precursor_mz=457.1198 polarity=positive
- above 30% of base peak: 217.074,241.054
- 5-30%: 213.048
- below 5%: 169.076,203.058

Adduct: [M+H]+
Candidate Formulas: C23H18F2N2O6 (-1.7 ppm), C21H21ClN6O2S (-2.2 ppm), C13H27F2N2O9PS (-3.9 ppm), C26H20N2O4S (-4.1 ppm), C16H25ClN2O11 (-4.7 ppm); 176 CHNOPSFCl formulas within 5 ppm
Formula: C21H21ClN6O2S
Precursor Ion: C21H22ClN6O2S+
Groups: ester; methoxy; benzene ring; thiophene; imidazole; aryl chloride
Smiles: C(CC)Cc1nc(Cl)c(C(=O)OC)n1Cc1ccc(-c2ccccc2-c2nn[nH]n2)s1
Instrument: Orbitrap ID-X
Collision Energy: 15% (normalized)
